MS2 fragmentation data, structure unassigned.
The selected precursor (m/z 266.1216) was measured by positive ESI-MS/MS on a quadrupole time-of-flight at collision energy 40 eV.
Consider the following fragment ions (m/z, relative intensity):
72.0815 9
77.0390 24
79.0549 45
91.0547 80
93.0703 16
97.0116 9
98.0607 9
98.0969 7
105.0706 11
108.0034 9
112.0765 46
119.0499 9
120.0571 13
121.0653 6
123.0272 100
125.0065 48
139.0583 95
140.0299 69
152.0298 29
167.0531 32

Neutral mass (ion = [M+H]+): 266.1216 - 1.0073 = 265.1143 Da.
Neutral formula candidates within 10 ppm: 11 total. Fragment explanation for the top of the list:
C14H19NO2S +2.5 ppm, 100%
C9H20ClN5S +5.8 ppm, 56%
C11H17F2NO4 +6.6 ppm, 54%
C7H16FN7OS +8.4 ppm, 100%
Candidate C14H19NO2S preferred (+2.5 ppm, RDBE 6); candidates such as C7H16FN7OS achieve the same coverage only with more heteroatom kinds.
With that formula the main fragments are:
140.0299 C7H8OS+, loss of C7H12NO
139.0583 C8H11S+, loss of C6H9NO2
125.0065 C6H5OS+, loss of C8H15NO
123.0272 C7H7S+, loss of C7H13NO2
91.0547 C7H7+, loss of C7H13NO2S
The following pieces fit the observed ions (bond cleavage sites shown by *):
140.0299 *Oc1ccc(SC)cc1
125.0065 *Oc1ccc(S*)cc1
123.0272 *c1ccc(SC)cc1
Everything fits CSc1ccc(OC(C)C(=O)NC2CC2C)cc1, a C14H19NO2S molecule.
